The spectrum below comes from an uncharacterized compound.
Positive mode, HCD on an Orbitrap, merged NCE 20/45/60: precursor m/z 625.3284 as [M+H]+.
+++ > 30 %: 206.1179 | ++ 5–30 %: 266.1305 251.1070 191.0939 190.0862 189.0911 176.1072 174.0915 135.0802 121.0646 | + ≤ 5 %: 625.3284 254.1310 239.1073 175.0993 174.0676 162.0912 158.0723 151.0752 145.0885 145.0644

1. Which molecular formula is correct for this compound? C38H44N2O6
2. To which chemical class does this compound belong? Organoheterocyclic compounds > Isoquinolines and derivatives > Benzylisoquinolines
3. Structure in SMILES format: COc1ccc(CC2c3cc(Oc4cc(CC5c6cc(OC)c(OC)cc6CCN5C)ccc4O)c(OC)cc3CCN2C)cc1
4. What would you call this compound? Neferine
